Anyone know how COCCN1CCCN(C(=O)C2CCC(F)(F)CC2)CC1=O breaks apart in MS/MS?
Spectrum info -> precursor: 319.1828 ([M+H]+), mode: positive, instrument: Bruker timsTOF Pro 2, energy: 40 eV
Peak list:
High, >30%: 88.076 [C4H10NO+]; 99.061 [C6H8F+]; 102.092 [C5H12NO+]; 140.095 [C7H12N2O+]; 141.103 [C7H13N2O+]; 287.157 [C14H21F2N2O2+]
Mid, 5-30%: 79.055 [C6H7+]; 114.092 [C6H12NO+]; 119.067 [C6H9F2+]; 145.134 [C7H17N2O+]; 173.129 [C8H17N2O2+]; 267.151 [C14H20FN2O2+]
